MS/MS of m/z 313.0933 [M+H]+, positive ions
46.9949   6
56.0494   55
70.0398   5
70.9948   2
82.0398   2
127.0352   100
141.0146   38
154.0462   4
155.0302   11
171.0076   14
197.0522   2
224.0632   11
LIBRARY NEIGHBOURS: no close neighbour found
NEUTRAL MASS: 312.0856
CANDIDATE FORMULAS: C13H14F2N4OS (+1.2 ppm), C12H19ClF2N2OS (-4.6 ppm), C10H21ClN4OS2 (+4.8 ppm); 30 CHNOPSFCl formulas within 5 ppm
FORMULA: C13H14F2N4OS
PRECURSOR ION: C13H15F2N4OS+
FRAGMENTS: 155.0302 C8H5F2O+; 141.0146 C7H3F2O+; 127.0352 C7H5F2+
SMILES: CC(C(N)=S)C(O)(Cn1cncn1)c1cc(F)ccc1F
INSTRUMENT: Orbitrap ID-X
COLLISION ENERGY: NCE 60%
